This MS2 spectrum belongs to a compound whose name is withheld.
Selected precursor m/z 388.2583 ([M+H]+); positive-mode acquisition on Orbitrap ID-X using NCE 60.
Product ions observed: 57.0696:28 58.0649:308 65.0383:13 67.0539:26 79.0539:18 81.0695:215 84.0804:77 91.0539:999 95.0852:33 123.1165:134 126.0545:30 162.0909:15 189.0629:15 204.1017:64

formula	C22H33N3O3
groups	amide; lactam; secondary amine; benzene ring; piperidine; morpholine
smiles	CC1OCC(=O)N(Cc2ccccc2)C1C(=O)NC1CC(C)(C)NC(C)(C)C1
